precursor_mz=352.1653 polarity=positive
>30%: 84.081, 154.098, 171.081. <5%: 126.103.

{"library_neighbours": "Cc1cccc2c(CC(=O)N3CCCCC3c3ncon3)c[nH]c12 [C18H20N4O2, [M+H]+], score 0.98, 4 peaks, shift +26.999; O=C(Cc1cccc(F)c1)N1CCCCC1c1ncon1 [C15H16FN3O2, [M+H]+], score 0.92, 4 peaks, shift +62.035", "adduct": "[M+H]+", "formula": "C20H21N3O3", "fragments": "171.081 C12H11O+, 154.098 C7H12N3O+, 84.081 C5H10N+", "diagnostic_ions": "84.081 = tetrahydropyridinium (piperidine type)", "rdbe": "12", "smiles": "COc1ccc2cccc(CC(=O)N3CCCCC3c3ncon3)c2c1", "name": "2-(7-methoxynaphthalen-1-yl)-1-[2-(1,2,4-oxadiazol-3-yl)piperidin-1-yl]ethan-1-one", "instrument": "Orbitrap ID-X", "collision_energy": "NCE 30"}
